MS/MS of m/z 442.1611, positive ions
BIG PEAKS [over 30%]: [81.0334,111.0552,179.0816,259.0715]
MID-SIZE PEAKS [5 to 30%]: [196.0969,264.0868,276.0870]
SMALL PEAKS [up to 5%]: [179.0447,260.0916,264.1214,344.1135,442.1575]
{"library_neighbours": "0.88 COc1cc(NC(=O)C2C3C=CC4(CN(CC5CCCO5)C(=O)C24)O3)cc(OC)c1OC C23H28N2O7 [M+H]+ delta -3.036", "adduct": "[M+H]+", "formula": "C22H23N3O7", "smiles": "COc1cc(NC(=O)C2C3C=CC4(CN(c5cc(C)on5)C(=O)C24)O3)cc(OC)c1OC", "instrument": "Orbitrap ID-X", "collision_energy": "15% (normalized)"}
